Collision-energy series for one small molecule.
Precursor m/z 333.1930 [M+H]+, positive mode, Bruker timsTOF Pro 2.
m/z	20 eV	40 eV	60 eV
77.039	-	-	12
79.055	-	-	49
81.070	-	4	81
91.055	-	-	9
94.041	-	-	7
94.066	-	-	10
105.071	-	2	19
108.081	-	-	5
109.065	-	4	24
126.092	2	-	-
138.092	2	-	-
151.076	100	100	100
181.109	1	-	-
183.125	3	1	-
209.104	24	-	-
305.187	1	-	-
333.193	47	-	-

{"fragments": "209.104 C9H13N4O2+; 151.076 C9H11O2+; 109.065 C7H9O+; 105.071 C8H9+; 94.066 C6H8N+; 81.070 C6H9+; 79.055 C6H7+; 77.039 C6H5+", "formula": "C17H24N4O3", "name": "4-[(3S,4S)-4-methoxy-1-[2-methyl-5-(propan-2-yl)furan-3-carbonyl]pyrrolidin-3-yl]-1-methyl-1H-1,2,3-triazole", "smiles": "COC1CN(C(=O)c2cc(C(C)C)oc2C)CC1c1cn(C)nn1"}
